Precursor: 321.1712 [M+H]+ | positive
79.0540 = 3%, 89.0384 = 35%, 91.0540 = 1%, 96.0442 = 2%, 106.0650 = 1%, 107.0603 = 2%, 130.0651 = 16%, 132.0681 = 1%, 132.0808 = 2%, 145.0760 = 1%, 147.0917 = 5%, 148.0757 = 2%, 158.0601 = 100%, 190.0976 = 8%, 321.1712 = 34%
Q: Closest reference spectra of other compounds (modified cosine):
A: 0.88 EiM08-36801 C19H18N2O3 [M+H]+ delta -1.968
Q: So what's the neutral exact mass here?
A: 320.1637
Q: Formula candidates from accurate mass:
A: C11H22ClFN8 (-0.2 ppm), C19H20N4O (+0.7 ppm), C13H25ClF4N2 (-1.0 ppm), C16H29FOS2 (-1.4 ppm), C17H25N2O2P (-4.5 ppm); 14 CHNOPSFCl formulas within 5 ppm
Q: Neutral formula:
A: C19H20N4O
Q: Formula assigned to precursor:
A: C19H21N4O+
Q: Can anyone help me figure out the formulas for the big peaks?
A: 190.0976 C10H12N3O+, 158.0601 C10H8NO+, 147.0917 C9H11N2+, 130.0651 C9H8N+
Q: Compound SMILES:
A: Cn1c(C(=O)NC2CCN(c3ccccn3)C2)cc2ccccc21
Q: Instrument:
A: Orbitrap ID-X
Q: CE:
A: stepped or merged NCE 20/30/60
